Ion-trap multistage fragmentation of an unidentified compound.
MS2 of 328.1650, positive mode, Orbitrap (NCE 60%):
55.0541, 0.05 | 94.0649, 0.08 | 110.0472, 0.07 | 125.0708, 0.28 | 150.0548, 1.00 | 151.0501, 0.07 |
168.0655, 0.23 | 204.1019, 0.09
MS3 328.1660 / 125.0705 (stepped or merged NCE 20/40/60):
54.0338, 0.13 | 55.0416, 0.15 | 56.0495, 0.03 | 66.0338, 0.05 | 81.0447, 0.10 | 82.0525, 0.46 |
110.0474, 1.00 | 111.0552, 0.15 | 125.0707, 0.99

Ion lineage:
C18H22N3O3+, minus C12H13NO2 gives C6H9N2O+
Q: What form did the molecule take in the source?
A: [M+H]+
Q: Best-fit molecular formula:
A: C18H21N3O3
Q: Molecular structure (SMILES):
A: COc1ccc(NC(=O)c2c(C)cc(C)n(CC3CC3)c2=O)cn1
